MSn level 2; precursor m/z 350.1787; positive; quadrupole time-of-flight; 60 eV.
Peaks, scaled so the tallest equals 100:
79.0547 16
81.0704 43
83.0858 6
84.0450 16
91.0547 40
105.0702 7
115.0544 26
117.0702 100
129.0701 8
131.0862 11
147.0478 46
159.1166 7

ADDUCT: [M+H]+
FORMULA: C19H27NO3S
GROUPS: amide, benzene ring, pyrrolidine
SMILES: CC1(C)CC(c2ccccc2)N(C(=O)CC2CCCS(=O)(=O)C2)C1
